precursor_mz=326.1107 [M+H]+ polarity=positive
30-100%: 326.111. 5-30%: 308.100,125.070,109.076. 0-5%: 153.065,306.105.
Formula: C15H14F3N3O2
Groups: amide; methoxy; benzene ring; pyrimidine; trifluoromethyl
Smiles: COc1ccc(C(F)(F)F)cc1NC(=O)c1nc(C)cc(C)n1
Instrument: Orbitrap ID-X
Collision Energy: 20% (normalized)
